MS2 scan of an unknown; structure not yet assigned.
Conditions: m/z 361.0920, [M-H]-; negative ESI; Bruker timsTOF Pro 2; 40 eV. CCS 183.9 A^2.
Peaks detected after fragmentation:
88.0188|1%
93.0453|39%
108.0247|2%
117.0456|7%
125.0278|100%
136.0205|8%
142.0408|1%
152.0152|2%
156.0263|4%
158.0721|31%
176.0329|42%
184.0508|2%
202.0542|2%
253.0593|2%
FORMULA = C17H13F3N4O2
GROUPS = amide; benzene ring; pyridine; pyrazole; aryl fluoride
SMILES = Cc1c(C(=O)Nc2ccc(OC(F)F)c(F)c2)cnn1-c1ccccn1
